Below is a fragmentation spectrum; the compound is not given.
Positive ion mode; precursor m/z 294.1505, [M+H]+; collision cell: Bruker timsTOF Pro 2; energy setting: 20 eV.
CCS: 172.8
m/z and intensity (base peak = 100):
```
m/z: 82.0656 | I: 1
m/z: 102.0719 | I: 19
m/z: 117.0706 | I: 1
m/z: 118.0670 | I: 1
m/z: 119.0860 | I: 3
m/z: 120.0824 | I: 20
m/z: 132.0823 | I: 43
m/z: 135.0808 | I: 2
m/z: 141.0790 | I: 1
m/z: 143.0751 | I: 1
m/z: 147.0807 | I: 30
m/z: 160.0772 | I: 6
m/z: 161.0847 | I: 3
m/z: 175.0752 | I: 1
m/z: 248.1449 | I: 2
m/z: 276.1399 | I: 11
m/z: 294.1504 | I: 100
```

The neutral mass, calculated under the [M+H]+ assumption, is 294.1505 - 1.0073 = 293.1432 Da.
Searched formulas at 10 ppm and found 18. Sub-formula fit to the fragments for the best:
C9H20FN7OS -0.6 ppm, 98%
C16H20FNO3 +1.7 ppm, 100%
C9H17F2N7O2 +7.0 ppm, 99%
While C16H20FNO3 and C9H17F2N7O2 explain an equal share of the peaks, the assignment goes to C16H20FNO3 (+1.7 ppm, RDBE 7).
Subformula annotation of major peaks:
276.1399 C16H19FNO2+, loss of water (H2O)
160.0772 C7H11FNO2+, loss of C9H10O
147.0807 C10H11O+, loss of C6H10FNO2
132.0823 C6H11FNO+, loss of C10H10O2
120.0824 C5H11FNO+, loss of C11H10O2
102.0719 C5H9FN+, loss of C11H12O3
Product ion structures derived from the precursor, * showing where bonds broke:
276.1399 *CC1CC(F)CN1C(=O)COc1ccc2c(c1)CCC2
160.0772 *CC(=O)N1CC(F)CC1CO
147.0807 *COc1ccc2c(c1)CCC2
120.0824 *N1CC(F)CC1CO
Result: 2-(2,3-dihydro-1H-inden-5-yloxy)-1-[(2S,4S)-4-fluoro-2-(hydroxymethyl)pyrrolidin-1-yl]ethan-1-one | C16H20FNO3 | C1CCc2cc(OCC(=O)N3CC(F)CC3CO)ccc21
